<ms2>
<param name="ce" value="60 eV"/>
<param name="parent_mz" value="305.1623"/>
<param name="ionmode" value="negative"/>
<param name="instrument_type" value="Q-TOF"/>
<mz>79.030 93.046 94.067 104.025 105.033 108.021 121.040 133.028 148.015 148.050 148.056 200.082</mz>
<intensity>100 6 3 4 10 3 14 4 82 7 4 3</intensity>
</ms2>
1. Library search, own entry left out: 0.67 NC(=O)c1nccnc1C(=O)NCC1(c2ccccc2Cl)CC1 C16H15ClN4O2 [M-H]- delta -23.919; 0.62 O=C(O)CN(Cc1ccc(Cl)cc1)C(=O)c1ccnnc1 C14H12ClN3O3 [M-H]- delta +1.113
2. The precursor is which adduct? [M-H]-
3. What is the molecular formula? C15H22N4O3
4. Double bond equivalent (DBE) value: 7
5. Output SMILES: CCC1(CC)C(NC(=O)c2nccnc2C(N)=O)CC1OC
